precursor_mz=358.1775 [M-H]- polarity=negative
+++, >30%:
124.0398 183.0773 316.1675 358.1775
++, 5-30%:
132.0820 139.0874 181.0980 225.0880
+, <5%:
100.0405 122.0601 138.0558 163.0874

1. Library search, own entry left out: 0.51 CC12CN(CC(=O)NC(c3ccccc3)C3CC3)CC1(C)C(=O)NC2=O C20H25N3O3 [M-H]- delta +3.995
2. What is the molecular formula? C19H25N3O4
3. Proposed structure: CC(=O)N1CC(O)CC1C(=O)NC(C)C(=O)N1c2ccccc2CC1C
4. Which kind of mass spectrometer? Bruker timsTOF Pro 2
5. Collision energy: 20 eV
6. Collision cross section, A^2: 185.9
